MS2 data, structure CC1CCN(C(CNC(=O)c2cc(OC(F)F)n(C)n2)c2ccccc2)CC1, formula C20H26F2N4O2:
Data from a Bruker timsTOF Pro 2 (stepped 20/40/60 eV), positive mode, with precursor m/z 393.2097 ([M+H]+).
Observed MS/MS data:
- moderate: 125.0357 [C5H5N2O2+]
- major: 175.0329 [C6H5F2N2O2+] 294.1065 [C14H14F2N3O2+] 393.2102 [C20H27F2N4O2+]
